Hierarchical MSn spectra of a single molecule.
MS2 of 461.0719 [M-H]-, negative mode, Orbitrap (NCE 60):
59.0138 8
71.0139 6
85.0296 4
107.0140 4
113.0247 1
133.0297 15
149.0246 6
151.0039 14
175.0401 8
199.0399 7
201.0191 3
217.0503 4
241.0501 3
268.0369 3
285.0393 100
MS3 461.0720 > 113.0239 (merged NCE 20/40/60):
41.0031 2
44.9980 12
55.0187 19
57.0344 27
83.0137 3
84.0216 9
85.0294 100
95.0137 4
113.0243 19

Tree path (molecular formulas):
C21H17O12- -(C16H12O9)-> C5H5O3-
Which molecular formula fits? C21H18O12. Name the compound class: Phenylpropanoids and polyketides > Flavonoids > Flavonoid glycosides. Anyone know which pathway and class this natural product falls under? Shikimates and Phenylpropanoids; Flavonoids. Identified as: Luteolin-7-glucuronide. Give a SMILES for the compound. O=C(O)C1OC(Oc2cc(O)c3c(=O)cc(-c4ccc(O)c(O)c4)oc3c2)C(O)C(O)C1O. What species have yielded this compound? Cynara cardunculus, Sonchus arvensis, Tanacetum parthenium, Origanum vulgare and 72 more.
